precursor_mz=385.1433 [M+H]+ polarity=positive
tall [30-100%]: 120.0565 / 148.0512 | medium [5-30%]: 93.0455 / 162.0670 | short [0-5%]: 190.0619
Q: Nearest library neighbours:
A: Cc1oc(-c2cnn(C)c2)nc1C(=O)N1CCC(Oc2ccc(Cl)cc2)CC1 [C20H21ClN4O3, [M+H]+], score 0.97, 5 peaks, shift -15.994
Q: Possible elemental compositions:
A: C11H23F3N2O9 (+1.2 ppm), C20H21ClN4O2 (+1.9 ppm), C10H21FN8O5S (+5.4 ppm), C26H18F2O (+9.0 ppm), C11H22FN6O6P (+9.8 ppm); 128 CHNOPSFCl formulas within 10 ppm
Q: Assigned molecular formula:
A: C20H21ClN4O2
Q: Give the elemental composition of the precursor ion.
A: C20H22ClN4O2+
Q: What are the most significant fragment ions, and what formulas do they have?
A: 148.0512 C7H6N3O+, 120.0565 C6H6N3+, 93.0455 C5H5N2+
Q: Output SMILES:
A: Cc1oc(-c2cnn(C)c2)nc1C(=O)N1CCC(c2ccc(Cl)cc2)CC1
Q: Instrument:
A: Bruker timsTOF Pro 2
Q: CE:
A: 60 eV
Q: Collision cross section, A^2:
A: 201.0
